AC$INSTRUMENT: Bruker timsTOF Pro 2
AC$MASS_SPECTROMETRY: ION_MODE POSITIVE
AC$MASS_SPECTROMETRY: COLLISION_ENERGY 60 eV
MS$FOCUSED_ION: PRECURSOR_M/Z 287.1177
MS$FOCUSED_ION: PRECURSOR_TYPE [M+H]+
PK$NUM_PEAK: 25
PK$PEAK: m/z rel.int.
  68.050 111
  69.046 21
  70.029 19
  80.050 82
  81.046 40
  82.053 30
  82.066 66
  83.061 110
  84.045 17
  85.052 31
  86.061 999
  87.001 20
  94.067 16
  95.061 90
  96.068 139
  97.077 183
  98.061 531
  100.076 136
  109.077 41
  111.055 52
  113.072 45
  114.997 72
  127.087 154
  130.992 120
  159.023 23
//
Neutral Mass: 286.1100
Precursor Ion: C11H19N4O3S+
Fragments: 98.061 C5H8NO+, 97.077 C5H9N2+, 86.061 C4H8NO+
Formula: C11H18N4O3S
Rdbe: 5
Groups: secondary amine; sulfonamide; morpholine; pyrrolidine; pyrazole
Smiles: CCn1nccc1S(=O)(=O)N1CCOC2CNCC21
